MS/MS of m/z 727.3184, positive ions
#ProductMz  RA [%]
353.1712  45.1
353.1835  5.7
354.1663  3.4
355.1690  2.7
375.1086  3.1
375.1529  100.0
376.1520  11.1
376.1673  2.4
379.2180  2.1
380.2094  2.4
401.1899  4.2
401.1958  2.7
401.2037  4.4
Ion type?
[2M+Na]+
What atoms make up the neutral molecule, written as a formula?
C18H20N6O2
Formula, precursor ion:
C36H40N12NaO4+
Which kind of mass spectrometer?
Bruker timsTOF Pro 2
Which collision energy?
20 eV
